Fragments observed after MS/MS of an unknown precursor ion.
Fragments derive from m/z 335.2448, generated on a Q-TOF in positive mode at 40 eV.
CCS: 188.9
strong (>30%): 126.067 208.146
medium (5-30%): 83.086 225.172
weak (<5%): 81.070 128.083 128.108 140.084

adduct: [M+H]+
formula: C18H30N4O2
smiles: Cn1nc(CC2CCCCC2NC(=O)C2CC(C)(C)C2)n(C)c1=O
